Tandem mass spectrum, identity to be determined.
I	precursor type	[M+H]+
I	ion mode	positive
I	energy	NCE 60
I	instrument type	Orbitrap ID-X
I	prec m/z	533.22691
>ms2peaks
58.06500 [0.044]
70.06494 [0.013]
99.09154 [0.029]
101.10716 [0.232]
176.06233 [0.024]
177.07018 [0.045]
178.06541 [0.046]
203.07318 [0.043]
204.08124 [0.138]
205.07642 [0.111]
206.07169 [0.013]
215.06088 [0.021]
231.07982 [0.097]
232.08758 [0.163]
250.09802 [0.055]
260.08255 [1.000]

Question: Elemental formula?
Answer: C29H27F3N6O
Question: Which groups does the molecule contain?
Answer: amide; tertiary amine; benzene ring; pyridine; piperazine; pyrazole; trifluoromethyl
Question: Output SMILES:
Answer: Cc1ccc(C(=O)Nc2ccc(CN3CCN(C)CC3)c(C(F)(F)F)c2)cc1C#Cc1cnc2[nH]ncc2c1
